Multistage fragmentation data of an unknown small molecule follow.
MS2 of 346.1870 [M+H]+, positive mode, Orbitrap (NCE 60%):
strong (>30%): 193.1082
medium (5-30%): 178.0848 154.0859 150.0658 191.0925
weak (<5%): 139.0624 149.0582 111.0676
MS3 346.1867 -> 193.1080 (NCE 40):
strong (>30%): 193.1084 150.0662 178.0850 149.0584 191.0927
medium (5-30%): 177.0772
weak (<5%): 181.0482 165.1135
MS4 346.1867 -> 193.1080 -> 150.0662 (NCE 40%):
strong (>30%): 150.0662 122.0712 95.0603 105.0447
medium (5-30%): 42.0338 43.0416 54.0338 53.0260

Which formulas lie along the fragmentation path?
C17H24N5O3+ -(C8H11NO2)-> C9H13N4O+ -(C2H5N)-> C7H8N3O+
FORMULA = C17H23N5O3
SMILES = COc1cc(NC(=O)Nc2c(C)nc(N(C)C)nc2C)cc(OC)c1
